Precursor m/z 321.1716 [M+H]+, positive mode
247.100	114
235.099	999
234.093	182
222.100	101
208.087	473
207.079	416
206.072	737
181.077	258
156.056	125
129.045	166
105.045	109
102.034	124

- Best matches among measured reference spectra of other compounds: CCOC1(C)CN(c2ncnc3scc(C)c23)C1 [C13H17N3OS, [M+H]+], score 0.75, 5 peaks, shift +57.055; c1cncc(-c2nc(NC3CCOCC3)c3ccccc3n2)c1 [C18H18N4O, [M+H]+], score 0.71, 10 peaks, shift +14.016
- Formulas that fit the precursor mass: C16H21FN4O2 (-1.7 ppm), C19H20N4O (+1.9 ppm), C15H25FO6 (+2.5 ppm), C19H28S2 (+3.4 ppm), C16H30ClO2P (-9.0 ppm); 30 CHNOPSFCl formulas within 10 ppm
- Best-fit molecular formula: C19H20N4O
- Precursor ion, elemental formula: C19H21N4O+
- Formula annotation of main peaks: 247.100 C15H11N4+, 235.099 C14H11N4+, 208.087 C13H10N3+, 206.072 C13H8N3+, 181.077 C12H9N2+, 156.056 C9H6N3+, 129.045 C8H5N2+
- Which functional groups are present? methoxy; benzene ring; pyridine; pyrrolidine; pyrimidine
- What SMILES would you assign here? COCC1CCN(c2nc(-c3cccnc3)nc3ccccc23)C1
- Instrument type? Bruker timsTOF Pro 2
- Collision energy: 60 eV
- Collision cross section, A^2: 179.1
